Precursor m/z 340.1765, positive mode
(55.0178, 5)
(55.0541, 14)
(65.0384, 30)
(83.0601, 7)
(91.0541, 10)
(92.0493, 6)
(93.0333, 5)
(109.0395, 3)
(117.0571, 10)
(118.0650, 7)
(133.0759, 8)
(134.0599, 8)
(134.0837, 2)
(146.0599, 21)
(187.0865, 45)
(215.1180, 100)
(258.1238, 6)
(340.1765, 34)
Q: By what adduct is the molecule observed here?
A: [M+H]+
Q: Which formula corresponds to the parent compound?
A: C18H21N5O2
Q: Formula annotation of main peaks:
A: 215.1180 C13H15N2O+; 187.0865 C11H11N2O+; 65.0384 C5H5+
Q: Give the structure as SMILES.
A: CC(=NNC(=O)c1ccn(C)n1)c1ccc(NC(=O)C2CCC2)cc1
Q: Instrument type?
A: Orbitrap ID-X, MSn scans merged into one pseudo-MS2
Q: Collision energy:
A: merged NCE 20/30/40/60
